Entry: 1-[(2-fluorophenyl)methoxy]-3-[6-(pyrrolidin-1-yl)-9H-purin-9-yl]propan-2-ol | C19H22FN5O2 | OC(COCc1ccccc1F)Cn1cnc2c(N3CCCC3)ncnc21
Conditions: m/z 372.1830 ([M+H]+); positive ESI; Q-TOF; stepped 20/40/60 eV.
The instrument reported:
372.184 = 999 C19H23FN5O2+
298.147 = 29 C16H17FN5+
262.130 = 35 C12H16N5O2+
190.109 = 479 C9H12N5+
188.093 = 51 C9H10N5+
148.062 = 181
136.062 = 24 C5H6N5+
121.051 = 21 C5H5N4+
109.045 = 396 C7H6F+
83.029 = 30
CCS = 178.5
